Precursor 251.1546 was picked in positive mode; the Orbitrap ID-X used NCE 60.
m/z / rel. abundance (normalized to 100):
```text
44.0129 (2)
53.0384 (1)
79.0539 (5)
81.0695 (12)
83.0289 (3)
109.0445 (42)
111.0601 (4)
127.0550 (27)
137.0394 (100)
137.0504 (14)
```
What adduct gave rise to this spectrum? [M+H]+. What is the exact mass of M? 250.1481. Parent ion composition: C14H20FN2O+. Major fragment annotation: 137.0394 C8H6FO+; 111.0601 C7H8F+; 109.0445 C7H6F+; 81.0695 C6H9+; 79.0539 C6H7+. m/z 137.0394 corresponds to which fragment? C8H6FO+. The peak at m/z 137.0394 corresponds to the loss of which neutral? C6H14N2. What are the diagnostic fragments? 109.0445 = fluorobenzyl. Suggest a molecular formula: C14H19FN2O. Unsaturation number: 6. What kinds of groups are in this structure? amide, primary amine, benzene ring, aryl fluoride. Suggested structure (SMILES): Cc1cc(F)cc(C(=O)NC2CCCC2CN)c1.
